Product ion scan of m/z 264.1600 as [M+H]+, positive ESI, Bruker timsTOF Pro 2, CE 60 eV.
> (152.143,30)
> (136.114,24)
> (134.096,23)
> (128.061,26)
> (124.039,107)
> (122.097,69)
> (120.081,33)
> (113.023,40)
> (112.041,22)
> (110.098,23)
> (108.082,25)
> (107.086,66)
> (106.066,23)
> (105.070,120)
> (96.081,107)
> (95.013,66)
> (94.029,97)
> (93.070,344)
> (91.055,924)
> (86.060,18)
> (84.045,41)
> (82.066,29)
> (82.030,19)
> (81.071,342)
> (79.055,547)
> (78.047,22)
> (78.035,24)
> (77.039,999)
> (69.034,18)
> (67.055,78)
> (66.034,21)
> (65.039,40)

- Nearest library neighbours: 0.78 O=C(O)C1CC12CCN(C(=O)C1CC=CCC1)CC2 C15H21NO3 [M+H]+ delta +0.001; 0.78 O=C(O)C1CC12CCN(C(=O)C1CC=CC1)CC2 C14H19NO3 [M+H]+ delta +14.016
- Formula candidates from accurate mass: C15H21NO3 (+2.2 ppm), C9H22N5O2P (+6.1 ppm), C13H18FN5 (-7.2 ppm), C8H18FN7O2 (+8.1 ppm); 8 CHNOPSFCl formulas within 10 ppm
- What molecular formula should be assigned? C15H21NO3
- Label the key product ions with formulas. 93.070 C7H9+; 91.055 C7H7+; 81.071 C6H9+; 79.055 C6H7+; 77.039 C6H5+
- Neutral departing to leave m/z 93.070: C8H13NO3
- Structure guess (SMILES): O=C(O)C1CC1C(=O)N1CCCC2(CC=CCC2)C1
